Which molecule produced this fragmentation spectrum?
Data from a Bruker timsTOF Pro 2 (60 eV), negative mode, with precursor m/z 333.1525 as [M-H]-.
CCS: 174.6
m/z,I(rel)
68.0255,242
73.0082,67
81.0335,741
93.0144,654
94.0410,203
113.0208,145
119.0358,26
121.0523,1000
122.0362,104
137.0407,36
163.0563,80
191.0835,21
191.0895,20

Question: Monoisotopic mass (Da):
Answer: 334.1605
Question: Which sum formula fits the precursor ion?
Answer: C17H19F2N4O-
Question: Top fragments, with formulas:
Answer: 121.0523 C5H5N4-; 113.0208 C6H3F2-; 94.0410 C4H4N3-; 93.0144 C6H2F-; 68.0255 C2H2N3-
Question: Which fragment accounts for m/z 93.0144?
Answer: C6H2F-
Question: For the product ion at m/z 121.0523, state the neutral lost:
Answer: C12H14F2O
Question: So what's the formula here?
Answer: C17H20F2N4O
Question: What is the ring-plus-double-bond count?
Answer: 9
Question: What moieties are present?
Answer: amide, benzene ring, aryl fluoride
Question: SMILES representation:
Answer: O=C(CCc1nnc[nH]1)NC1(c2ccc(F)cc2F)CCCCC1
